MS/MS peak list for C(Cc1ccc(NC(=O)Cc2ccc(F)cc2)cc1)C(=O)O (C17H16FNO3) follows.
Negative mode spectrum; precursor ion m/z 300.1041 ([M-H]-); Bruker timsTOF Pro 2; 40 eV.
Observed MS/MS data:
135.0252 / 100% "C8H4FO-" | 228.0815 / 21% | 92.0505 / 16% "C6H6N-" | 109.0456 / 9% "C7H6F-" | 120.0824 / 8% | 164.0739 / 5% | 146.0627 / 4% | 150.0367 / 3% "C8H5FNO-"
